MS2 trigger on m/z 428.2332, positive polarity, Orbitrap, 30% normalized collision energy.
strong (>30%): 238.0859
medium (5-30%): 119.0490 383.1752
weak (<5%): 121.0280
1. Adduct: [M+H]+
2. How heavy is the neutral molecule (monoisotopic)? 427.2260
3. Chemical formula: C27H29N3O2
4. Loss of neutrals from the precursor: C2H7N (dimethylamine or ethylamine) to 383.1752
5. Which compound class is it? Anilides
6. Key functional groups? amide; tertiary amine; benzene ring
7. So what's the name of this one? Mozavaptan
8. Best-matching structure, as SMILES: Cc1ccccc1C(=O)Nc1ccc(C(=O)N2CCCC(N(C)C)c3ccccc32)cc1
